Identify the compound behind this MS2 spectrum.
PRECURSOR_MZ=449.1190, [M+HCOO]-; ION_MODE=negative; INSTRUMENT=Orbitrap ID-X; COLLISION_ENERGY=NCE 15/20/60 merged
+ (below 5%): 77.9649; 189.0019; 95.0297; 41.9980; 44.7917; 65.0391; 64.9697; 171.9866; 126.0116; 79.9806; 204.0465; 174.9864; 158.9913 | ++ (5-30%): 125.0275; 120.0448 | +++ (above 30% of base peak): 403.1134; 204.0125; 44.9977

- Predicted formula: C20H21FN2O4S
- Structure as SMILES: COc1ccc(F)cc1S(=O)(=O)N1CC2CC(NC(=O)c3ccccc3)C1C2
